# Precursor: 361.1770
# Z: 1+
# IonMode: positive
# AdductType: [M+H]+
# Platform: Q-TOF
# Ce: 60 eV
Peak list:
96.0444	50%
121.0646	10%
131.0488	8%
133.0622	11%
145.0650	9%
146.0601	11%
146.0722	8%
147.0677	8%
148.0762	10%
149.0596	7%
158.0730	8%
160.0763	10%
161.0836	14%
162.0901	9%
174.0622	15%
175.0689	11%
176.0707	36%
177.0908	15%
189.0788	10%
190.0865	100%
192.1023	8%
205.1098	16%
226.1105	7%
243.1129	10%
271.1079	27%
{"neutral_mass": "360.1685", "precursor_ion": "C19H25N2O5+", "fragments": "271.1079 C15H15N2O3+, 205.1098 C12H15NO2+, 190.0865 C11H12NO2+, 176.0707 C10H10NO2+, 96.0444 C5H6NO+", "diagnostic_ions": "121.0646 = methoxybenzyl", "formula": "C19H24N2O5", "rdbe": "9", "groups": "ester, methoxy, tertiary amine, benzene ring", "name": "methyl 2-{6,7-dimethoxy-2-[(5-methyl-1,2-oxazol-3-yl)methyl]-1,2,3,4-tetrahydroisoquinolin-1-yl}acetate", "smiles": "COC(=O)CC1c2cc(OC)c(OC)cc2CCN1Cc1cc(C)on1"}
